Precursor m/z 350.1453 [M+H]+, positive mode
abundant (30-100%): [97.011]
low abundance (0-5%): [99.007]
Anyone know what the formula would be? C16H20FN5OS
Product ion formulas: 97.011 C5H5S+
SMILES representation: CN(CC1CC(F)CN1Cc1cccs1)C(=O)c1nccnc1N
Which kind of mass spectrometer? Bruker timsTOF Pro 2
Collision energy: 60 eV
CCS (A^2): 173.1
